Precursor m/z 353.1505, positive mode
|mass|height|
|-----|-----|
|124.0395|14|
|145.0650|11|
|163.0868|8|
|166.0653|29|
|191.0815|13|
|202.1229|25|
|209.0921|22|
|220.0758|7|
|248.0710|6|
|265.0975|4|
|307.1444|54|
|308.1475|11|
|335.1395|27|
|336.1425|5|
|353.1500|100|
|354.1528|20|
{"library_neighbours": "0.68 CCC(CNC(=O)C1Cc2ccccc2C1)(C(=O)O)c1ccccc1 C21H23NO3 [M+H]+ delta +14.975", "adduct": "[M+H]+", "candidate_formulas": "C17H21FN2O5 (-0.6 ppm), C20H20N2O4 (+2.6 ppm), C20H21ClN4 (-6.4 ppm); 72 CHNOPSFCl formulas within 10 ppm", "formula": "C20H20N2O4", "rdbe": "12", "smiles": "N(CCC)(C(=O)c1cc(C(=O)O)ccn1)C(C)c1cc2ccccc2o1", "instrument": "Bruker timsTOF Pro 2", "collision_energy": "20 eV", "ccs": "179.6"}
